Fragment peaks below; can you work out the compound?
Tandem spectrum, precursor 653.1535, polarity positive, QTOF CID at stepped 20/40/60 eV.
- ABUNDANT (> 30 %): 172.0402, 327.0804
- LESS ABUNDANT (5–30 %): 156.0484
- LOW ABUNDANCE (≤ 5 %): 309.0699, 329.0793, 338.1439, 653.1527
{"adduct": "[2M+H]+", "formula": "C17H14N2O3S", "smiles": "c1cccc2c(=O)c(C(=O)Nc3cccc(S(C)=O)c3)c[nH]c12"}
